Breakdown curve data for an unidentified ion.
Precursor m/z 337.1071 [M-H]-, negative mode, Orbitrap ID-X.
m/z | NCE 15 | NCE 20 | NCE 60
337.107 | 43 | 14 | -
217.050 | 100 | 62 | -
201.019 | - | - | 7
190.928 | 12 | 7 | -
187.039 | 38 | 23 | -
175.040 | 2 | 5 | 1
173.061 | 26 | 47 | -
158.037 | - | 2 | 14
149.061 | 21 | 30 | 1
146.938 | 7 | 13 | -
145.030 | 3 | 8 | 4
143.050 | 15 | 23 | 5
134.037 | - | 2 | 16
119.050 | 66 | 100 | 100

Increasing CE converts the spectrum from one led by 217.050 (C12H9O4-) to one led by 119.050 (C8H7O-).
Fragment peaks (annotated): 217.050 C12H9O4-, 187.039 C11H7O3-, 173.061 C11H9O2-, 158.037 C10H6O2-, 149.061 C9H9O2-, 143.050 C10H7O-, 134.037 C8H6O2-, 119.050 C8H7O-
Which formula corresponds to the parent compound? C20H18O5
Which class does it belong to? Linear diarylheptanoids
Origin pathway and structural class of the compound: Shikimates and Phenylpropanoids > Diarylheptanoids
Resolved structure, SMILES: COc1cc(C=CC(=O)CC(=O)C=Cc2ccc(O)cc2)ccc1O
Which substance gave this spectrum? Demethoxycurcumin
